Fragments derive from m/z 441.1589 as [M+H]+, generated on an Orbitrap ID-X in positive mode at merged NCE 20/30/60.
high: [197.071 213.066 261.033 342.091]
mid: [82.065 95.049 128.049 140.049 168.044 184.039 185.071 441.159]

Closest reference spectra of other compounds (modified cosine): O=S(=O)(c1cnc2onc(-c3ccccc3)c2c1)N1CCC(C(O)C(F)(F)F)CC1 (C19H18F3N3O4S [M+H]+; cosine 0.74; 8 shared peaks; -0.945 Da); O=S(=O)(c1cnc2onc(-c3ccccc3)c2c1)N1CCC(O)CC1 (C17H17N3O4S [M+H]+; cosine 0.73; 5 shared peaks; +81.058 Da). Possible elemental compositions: C22H24N4O4S (-0.5 ppm), C18H28F3N2O3PS (+1.3 ppm), C23H17FN8O (+1.6 ppm), C15H21F5N8S (-3.1 ppm); 122 CHNOPSFCl formulas within 5 ppm. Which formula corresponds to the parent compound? C22H24N4O4S. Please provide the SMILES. O=C1CCCCN1C1CCN(S(=O)(=O)c2cnc3onc(-c4ccccc4)c3c2)CC1.
